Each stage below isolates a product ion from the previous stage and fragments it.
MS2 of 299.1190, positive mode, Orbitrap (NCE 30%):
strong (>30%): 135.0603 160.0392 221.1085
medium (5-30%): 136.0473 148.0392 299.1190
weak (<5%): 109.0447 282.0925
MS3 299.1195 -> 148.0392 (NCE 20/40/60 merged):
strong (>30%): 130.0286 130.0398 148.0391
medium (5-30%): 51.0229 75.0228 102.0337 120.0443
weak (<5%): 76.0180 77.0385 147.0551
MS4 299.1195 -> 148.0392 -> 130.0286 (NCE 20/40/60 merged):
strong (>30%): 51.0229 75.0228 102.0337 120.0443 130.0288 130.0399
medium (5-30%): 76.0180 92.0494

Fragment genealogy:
C17H16FN2O2+ -(C9H10FN)-> C8H6NO2+ -(H2O)-> C8H4NO+
Q: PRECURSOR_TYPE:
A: [M+H]+
Q: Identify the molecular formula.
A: C17H15FN2O2
Q: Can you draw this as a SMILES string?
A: NC(Cc1cccc(F)c1)CN1C(=O)c2ccccc2C1=O
